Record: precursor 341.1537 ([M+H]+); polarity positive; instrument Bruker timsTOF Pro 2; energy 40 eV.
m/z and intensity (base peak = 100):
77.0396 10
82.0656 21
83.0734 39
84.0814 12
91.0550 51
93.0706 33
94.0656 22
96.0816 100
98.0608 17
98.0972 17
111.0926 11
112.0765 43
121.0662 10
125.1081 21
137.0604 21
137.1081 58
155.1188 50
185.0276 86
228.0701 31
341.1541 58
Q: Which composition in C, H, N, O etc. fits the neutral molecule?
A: C16H24N2O4S
Q: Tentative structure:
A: COc1ccc(C)cc1S(=O)(=O)N1CCOC2CCN(C)CC21
